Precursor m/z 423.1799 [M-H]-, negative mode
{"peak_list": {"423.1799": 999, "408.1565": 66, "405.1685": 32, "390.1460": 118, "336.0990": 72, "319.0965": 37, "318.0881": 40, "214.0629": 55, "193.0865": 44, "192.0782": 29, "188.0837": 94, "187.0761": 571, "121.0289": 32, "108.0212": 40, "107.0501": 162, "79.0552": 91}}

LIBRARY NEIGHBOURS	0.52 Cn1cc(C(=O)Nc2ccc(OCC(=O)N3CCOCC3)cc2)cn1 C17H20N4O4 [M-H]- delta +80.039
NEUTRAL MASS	424.1886
FORMULA	C25H28O6
PRECURSOR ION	C25H27O6-
FRAGMENTS	390.1460 C24H22O5-; 187.0761 C12H11O2-; 107.0501 C7H7O-
GROUPS	ketone; phenol; alcohol; methoxy; benzene ring
SMILES	c12ccc(CC(=O)c3cc4c(cc3O)OC(C)(C)C(O)C4)c(OC)c1C=CC(C)(C)O2
NAME	Dihydromunduletone
INSTRUMENT	Orbitrap ID-X, MSn scans merged into one pseudo-MS2
COLLISION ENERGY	stepped or merged NCE 20/40/45/60
